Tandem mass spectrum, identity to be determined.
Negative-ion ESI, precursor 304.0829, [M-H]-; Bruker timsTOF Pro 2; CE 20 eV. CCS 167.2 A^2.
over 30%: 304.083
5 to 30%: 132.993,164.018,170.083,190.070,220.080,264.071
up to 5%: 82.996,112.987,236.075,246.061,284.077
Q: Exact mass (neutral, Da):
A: 305.0897
Q: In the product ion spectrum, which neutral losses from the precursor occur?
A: FH (hydrogen fluoride) to 284.077
Q: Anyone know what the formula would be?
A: C13H17F2NO3S
Q: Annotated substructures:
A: amide; alcohol; thiophene
Q: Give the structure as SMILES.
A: O=C(NCCC1(O)CCOCC1)c1ccsc1C(F)F
